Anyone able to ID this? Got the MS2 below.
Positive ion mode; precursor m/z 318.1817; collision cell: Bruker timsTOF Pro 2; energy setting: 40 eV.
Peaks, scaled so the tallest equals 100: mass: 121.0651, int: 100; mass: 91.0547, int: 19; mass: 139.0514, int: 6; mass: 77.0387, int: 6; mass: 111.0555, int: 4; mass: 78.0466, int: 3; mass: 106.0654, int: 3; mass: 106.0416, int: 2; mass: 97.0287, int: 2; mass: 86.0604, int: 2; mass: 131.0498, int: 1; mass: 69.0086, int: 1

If [M+H]+ is correct, the neutral compound is 318.1817 - 1.0073 = 317.1744 Da.
23 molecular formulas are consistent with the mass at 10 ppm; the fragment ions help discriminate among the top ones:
C10H23N9OS -0.6 ppm, 99%
C17H23N3O3 +1.5 ppm, 100%
C14H24FN3O4 -2.1 ppm, 100%
C10H20FN9O2 +6.4 ppm, 100%
Parsimony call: C17H23N3O3 (+1.5 ppm, RDBE 8) beats C14H24FN3O4, which covers the fragments equally but needs more heteroatom kinds.
Main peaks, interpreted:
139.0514 C6H7N2O2+, loss of C11H17NO
121.0651 C8H9O+, loss of C9H15N3O2
111.0555 C5H7N2O+, loss of C12H17NO2
91.0547 C7H7+, loss of C10H17N3O3; benzyl/tropylium
77.0387 C6H5+, loss of C11H19N3O3; phenyl
Bond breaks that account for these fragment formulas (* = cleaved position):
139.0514 *C(=O)CCCc1nc(*)no1
121.0651 *Cc1cccc(OC)c1
111.0555 *c1nc(C(C)C)no1
91.0547 *Cc1cccc(*)c1
Annotated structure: N-[(3-methoxyphenyl)methyl]-4-[3-(propan-2-yl)-1,2,4-oxadiazol-5-yl]butanamide (C17H23N3O3), c1(CCCC(=O)NCc2cccc(OC)c2)nc(C(C)C)no1
